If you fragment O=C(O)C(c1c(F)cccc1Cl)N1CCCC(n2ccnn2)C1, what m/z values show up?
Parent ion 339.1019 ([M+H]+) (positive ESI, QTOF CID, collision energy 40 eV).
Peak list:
Mz 159.001 Int 100 <C7H5ClFO+>, Mz 84.082 Int 47 <C5H10N+>, Mz 170.017 Int 22 <C8H6ClFN+>, Mz 270.070 Int 15 <C13H14ClFNO2+>, Mz 226.080 Int 9 <C12H14ClFN+>, Mz 158.017 Int 9 <C7H6ClFN+>, Mz 83.073 Int 9 <C5H9N+>, Mz 143.006 Int 8 <C7H5ClF+>, Mz 138.995 Int 8 <C7H4ClO+>, Mz 224.064 Int 7 <C12H12ClFN+>, Mz 186.996 Int 7 <C8H5ClFO2+>, Mz 188.028 Int 7 <C8H8ClFNO+>
